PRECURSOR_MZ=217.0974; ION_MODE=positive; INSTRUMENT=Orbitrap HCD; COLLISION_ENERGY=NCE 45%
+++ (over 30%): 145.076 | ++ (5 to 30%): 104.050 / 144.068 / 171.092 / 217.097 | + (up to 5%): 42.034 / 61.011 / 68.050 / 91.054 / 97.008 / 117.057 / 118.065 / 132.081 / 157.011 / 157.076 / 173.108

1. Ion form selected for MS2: [M+H]+
2. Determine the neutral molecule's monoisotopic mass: 216.0899
3. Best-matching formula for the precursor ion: C12H13N2O2+
4. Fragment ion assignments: 171.092 C11H11N2+, 145.076 C9H9N2+, 144.068 C9H8N2+
5. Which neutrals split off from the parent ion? CH2O2 (formic acid (or H2O + CO)) to 171.092
6. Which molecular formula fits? C12H12N2O2
7. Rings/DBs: 8
8. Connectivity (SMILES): CC(C(=O)O)n1ccnc1-c1ccccc1
9. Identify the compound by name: 2-(2-phenyl-1H-imidazol-1-yl)propanoic acid
